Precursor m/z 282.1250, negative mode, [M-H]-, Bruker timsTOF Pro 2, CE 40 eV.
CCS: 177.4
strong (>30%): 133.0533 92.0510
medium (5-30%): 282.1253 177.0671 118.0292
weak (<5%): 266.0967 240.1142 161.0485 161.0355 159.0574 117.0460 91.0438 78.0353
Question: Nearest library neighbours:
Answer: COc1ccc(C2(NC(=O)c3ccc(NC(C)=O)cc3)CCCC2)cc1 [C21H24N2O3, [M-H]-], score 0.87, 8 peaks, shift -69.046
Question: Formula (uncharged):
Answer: C16H17N3O2
Question: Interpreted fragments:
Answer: 240.1142 C14H14N3O-, 177.0671 C9H9N2O2-, 161.0355 C8H5N2O2-, 133.0533 C8H7NO-, 118.0292 C7H4NO-, 92.0510 C6H6N-
Question: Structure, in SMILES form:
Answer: CC(=O)Nc1ccc(C(=O)NC(C)c2ccncc2)cc1
